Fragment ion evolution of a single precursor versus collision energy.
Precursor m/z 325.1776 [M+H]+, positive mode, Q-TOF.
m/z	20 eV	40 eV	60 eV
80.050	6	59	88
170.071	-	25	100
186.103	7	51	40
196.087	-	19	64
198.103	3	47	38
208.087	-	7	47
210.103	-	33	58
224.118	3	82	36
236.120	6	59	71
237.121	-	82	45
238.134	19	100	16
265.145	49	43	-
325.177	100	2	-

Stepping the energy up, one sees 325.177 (C17H21N6O+) lose its lead to 170.071 (C10H8N3+).
Q: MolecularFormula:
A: C17H20N6O
Q: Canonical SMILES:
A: COC1CN(c2nc3c(cc2C#N)CCCC3)CC1c1c[nH]nn1
Q: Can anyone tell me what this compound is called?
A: 2-[(3S,4S)-3-methoxy-4-(1H-1,2,3-triazol-4-yl)pyrrolidin-1-yl]-5,6,7,8-tetrahydroquinoline-3-carbonitrile
